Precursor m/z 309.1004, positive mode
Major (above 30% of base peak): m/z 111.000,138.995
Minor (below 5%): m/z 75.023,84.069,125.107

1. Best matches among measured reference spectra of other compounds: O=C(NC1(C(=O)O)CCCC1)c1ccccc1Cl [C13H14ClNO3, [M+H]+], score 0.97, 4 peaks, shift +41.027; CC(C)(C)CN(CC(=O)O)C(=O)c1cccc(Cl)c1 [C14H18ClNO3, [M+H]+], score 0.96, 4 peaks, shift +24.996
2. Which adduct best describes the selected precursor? [M+H]+
3. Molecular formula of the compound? C15H17ClN2O3
4. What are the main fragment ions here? 138.995 C7H4ClO+, 111.000 C6H4Cl+
5. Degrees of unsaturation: 8
6. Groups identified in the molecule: lactone, amide, tertiary amine, benzene ring, piperazine, aryl chloride
7. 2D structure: O=C1OCCC1N1CCN(C(=O)c2cccc(Cl)c2)CC1
8. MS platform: Bruker timsTOF Pro 2
9. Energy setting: 40 eV
10. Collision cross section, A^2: 173.3
